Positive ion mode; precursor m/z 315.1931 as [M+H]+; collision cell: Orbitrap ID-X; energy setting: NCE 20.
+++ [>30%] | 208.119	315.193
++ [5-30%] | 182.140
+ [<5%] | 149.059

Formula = C16H22N6O
Smiles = Cc1ccccc1NC(=O)Nc1cnc(N(C)C)nc1N(C)C
